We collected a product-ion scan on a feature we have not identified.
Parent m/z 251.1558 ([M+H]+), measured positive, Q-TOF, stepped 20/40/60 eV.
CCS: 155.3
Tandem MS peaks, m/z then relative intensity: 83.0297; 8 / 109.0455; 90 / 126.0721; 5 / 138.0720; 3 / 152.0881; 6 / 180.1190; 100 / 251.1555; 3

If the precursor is [M+H]+, then M = 251.1558 - 1.0073 = 250.1485 Da.
Exam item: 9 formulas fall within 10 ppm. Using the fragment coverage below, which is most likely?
C16H23Cl -1.2 ppm, 0%
C14H19FN2O +1.5 ppm, 100%
C17H18N2 +6.1 ppm, 0%
C7H16F2N8 +7.7 ppm, 58%
C9H22N4O2S +8.7 ppm, 52%
Record: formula C14H19FN2O; mass accuracy +1.5 ppm; RDBE 6; chosen by fragment support.
Which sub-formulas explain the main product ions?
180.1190 C11H15FN+, loss of C3H5NO
152.0881 C9H11FN+, loss of C5H9NO
126.0721 C7H9FN+, loss of C7H11NO
109.0455 C7H6F+, loss of C7H14N2O; fluorobenzyl
Which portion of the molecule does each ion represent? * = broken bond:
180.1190 *N(Cc1ccccc1F)C1CCC1
126.0721 *N(*)Cc1ccccc1F
109.0455 *Cc1ccccc1F
Assigned: (2R)-2-amino-N-cyclobutyl-N-[(2-fluorophenyl)methyl]propanamide / C14H19FN2O / CC(N)C(=O)N(Cc1ccccc1F)C1CCC1
